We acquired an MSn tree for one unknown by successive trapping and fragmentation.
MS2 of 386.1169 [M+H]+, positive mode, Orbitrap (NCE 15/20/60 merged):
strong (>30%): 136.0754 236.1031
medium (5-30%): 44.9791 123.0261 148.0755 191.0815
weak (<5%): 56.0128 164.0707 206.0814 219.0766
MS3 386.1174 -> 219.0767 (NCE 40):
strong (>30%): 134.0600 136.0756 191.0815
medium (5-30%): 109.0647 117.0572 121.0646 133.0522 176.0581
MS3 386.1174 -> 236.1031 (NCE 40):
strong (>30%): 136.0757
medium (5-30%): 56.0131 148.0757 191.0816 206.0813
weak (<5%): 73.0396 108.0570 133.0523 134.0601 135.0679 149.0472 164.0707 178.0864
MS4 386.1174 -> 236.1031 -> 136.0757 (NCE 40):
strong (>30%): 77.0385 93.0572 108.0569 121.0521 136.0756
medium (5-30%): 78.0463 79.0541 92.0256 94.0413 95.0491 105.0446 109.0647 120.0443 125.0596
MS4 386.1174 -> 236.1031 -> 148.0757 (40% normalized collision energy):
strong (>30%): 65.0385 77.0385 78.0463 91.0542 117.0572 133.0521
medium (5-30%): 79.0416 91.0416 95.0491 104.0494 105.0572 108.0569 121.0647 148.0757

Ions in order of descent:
C19H20N3O4S+ -(C8H9NOS)-> C11H11N2O3+
C19H20N3O4S+ -(C8H6OS)-> C11H14N3O3+ -(C3H4N2O2)-> C8H10NO+
C19H20N3O4S+ -(C8H6OS)-> C11H14N3O3+ -(C2H4N2O2)-> C9H10NO+
Q: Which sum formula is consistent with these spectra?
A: C19H19N3O4S
Q: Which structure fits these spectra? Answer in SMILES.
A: COc1cccc(N2CC(=O)N(NC(=O)CSc3ccccc3)CC2=O)c1
